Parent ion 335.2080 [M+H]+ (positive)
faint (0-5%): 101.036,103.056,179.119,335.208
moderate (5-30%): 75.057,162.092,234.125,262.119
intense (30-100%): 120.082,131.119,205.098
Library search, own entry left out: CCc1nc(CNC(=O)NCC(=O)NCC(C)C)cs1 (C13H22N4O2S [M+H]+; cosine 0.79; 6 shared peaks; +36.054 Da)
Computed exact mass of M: 334.2005
Assigned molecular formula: C17H26N4O3
Label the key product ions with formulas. 262.119 C13H16N3O3+, 234.125 C12H16N3O2+, 205.098 C11H13N2O2+, 179.119 C10H15N2O+, 162.092 C10H12NO+, 131.119 C6H15N2O+, 120.082 C8H10N+, 75.057 C2H7N2O+
Output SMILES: CC(=O)Nc1ccc(CCNC(=O)NCC(=O)NC(C)(C)C)cc1
Instrument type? Bruker timsTOF Pro 2
Which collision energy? stepped 20/40/60 eV
CCS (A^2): 173.8
